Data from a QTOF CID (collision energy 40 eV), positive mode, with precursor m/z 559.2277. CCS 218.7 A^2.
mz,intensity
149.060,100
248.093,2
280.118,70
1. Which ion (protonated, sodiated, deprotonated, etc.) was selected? [2M+H]+
2. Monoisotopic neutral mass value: 279.1107
3. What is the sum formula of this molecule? C14H17NO5
4. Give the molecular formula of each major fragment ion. 280.118 C14H18NO5+; 149.060 C9H9O2+
5. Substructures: carboxylic acid; amide; methoxy; benzene ring; morpholine
6. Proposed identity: 4-[4-(methoxymethyl)benzoyl]morpholine-2-carboxylic acid
7. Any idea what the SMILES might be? COCc1ccc(C(=O)N2CCOC(C(=O)O)C2)cc1
